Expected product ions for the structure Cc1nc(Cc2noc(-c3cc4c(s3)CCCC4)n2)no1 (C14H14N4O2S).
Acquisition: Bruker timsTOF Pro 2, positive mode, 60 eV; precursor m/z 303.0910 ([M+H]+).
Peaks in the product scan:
m/z & INTENSITY \\
77.0387 & 20 \\
79.0545 & 9 \\
91.0544 & 18 \\
93.0701 & 18 \\
97.0106 & 24 \\
103.0545 & 21 \\
104.0617 & 15 \\
109.0106 & 15 \\
122.0181 & 7 \\
137.0059 & 23 \\
137.0422 & 16 \\
165.0372 & 100 \\
CCS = 169.0
